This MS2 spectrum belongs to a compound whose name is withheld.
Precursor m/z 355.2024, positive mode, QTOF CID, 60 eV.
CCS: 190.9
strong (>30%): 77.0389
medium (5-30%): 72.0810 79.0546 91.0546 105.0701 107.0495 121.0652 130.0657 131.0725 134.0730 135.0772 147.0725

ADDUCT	[M+H]+
FORMULA	C21H26N2O3
SMILES	COc1ccc(C(CNC(=O)COc2ccccc2)N2CCCC2)cc1
NAME	N-[2-(4-methoxyphenyl)-2-(pyrrolidin-1-yl)ethyl]-2-phenoxyacetamide
